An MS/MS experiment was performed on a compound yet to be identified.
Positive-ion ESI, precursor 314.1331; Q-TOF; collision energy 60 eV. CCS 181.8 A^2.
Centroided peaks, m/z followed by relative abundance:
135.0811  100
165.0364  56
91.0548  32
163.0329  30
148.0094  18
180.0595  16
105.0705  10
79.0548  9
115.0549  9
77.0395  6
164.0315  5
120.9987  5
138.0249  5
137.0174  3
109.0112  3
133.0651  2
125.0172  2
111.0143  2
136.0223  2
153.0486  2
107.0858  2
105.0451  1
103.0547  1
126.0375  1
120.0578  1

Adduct [M+H]+ -> M = 314.1331 - 1.0073 = 313.1258 Da
Formula: C17H19N3OS, +3.0 ppm, RDBE 10 (one of 33 candidates at 10 ppm).
Product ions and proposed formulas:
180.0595 C8H10N3S+, loss of C9H10O
163.0329 C8H7N2S+, loss of C9H13NO
148.0094 C7H4N2S+, loss of C10H16NO
135.0811 C9H11O+, loss of C8H9N3S
105.0705 C8H9+, loss of C9H11N3OS
91.0548 C7H7+, loss of C10H13N3OS; benzyl/tropylium
79.0548 C6H7+, loss of C11H13N3OS
Which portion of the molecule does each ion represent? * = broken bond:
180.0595 *Nc1ncnc2sc(CC)cc12
163.0329 *c1ncnc2sc(CC)cc12
148.0094 *Cc1cc2c(*)ncnc2s1
135.0811 *Cc1cc(C)c(O)c(C)c1
The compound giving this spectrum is 4-[({6-ethylthieno[2,3-d]pyrimidin-4-yl}amino)methyl]-2,6-dimethylphenol, C17H19N3OS, SMILES CCc1cc2c(NCc3cc(C)c(O)c(C)c3)ncnc2s1.
